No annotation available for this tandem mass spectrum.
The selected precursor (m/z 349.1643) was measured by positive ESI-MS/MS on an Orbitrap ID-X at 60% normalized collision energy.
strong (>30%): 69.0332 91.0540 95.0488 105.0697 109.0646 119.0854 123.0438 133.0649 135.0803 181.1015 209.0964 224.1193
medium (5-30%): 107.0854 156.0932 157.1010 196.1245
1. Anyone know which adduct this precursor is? [M+H]+
2. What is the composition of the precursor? C19H25O6+
3. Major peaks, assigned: 224.1193 C16H16O+; 209.0964 C15H13O+; 123.0438 C7H7O2+; 105.0697 C8H9+; 69.0332 C4H5O+
4. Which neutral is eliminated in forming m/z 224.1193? C3H9O5
5. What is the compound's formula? C19H24O6
6. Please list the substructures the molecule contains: lactone, ketone, alcohol
7. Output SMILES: CC1=CC(=O)C(O)C2(C)C1CC(=O)C1(C)C3C(=O)OC(C3C)C(O)C12
8. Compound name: Eurycomalactone
9. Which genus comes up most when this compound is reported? Eurycoma
